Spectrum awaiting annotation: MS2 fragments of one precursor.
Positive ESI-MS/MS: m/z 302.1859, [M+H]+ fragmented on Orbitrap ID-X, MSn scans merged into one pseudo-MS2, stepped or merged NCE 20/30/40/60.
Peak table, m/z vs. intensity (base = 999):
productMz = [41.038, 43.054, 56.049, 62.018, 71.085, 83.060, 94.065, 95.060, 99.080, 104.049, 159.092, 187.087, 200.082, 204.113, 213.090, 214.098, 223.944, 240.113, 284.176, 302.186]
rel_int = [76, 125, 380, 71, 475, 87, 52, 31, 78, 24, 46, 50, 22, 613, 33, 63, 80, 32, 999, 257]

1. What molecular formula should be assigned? C17H23N3O2
2. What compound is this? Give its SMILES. CCCC(C)C(=O)Nc1c(C)n(C)n(-c2ccccc2)c1=O
3. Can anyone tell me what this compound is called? N-(1,5-dimethyl-3-oxo-2-phenyl-2,3-dihydro-1H-pyrazol-4-yl)-2-methylpentanamide
